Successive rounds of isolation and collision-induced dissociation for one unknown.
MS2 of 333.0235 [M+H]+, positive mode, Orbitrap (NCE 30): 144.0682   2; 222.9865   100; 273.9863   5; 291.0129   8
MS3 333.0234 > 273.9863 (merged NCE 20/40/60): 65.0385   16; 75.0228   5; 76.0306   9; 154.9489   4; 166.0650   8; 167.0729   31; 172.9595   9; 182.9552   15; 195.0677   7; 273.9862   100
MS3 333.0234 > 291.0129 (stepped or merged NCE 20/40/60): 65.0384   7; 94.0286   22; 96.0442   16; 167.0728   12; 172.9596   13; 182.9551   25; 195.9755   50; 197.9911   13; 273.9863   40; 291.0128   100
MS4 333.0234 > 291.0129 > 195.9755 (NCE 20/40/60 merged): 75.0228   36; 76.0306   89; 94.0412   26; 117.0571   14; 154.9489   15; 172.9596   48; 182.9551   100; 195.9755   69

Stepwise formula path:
C15H14BrN2O2+ -(C2H5NO)-> C13H9BrNO+
C15H14BrN2O2+ -(C2H2O)-> C13H12BrN2O+ -(C5H5NO)-> C8H7BrN+
formula	C15H13BrN2O2
smiles	CC(=O)N1N=C(c2ccc(Br)cc2)CC1c1ccco1
